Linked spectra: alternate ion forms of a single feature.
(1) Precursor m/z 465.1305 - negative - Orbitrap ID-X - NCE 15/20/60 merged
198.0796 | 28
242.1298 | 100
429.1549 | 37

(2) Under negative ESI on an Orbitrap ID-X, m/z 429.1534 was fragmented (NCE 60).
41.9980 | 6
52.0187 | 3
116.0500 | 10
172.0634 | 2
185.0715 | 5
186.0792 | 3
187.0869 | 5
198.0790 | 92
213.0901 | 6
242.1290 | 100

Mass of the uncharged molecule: 430.1611 from 465.1305 as [M+Cl]-; 430.1607 from 429.1534 as [M-H]-.
{"formula": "C22H21F3N4O2", "fragments": "from the [M-H]- precursor, 242.1290 C14H16N3O-; 198.0790 C12H10N2O-; 185.0715 C11H9N2O-; 116.0500 C8H6N-; 41.9980 CNO-", "smiles": "Cc1cccc(C2=NC3(CCN(C(=O)Nc4ccccc4C(F)(F)F)CC3)NC2=O)c1"}
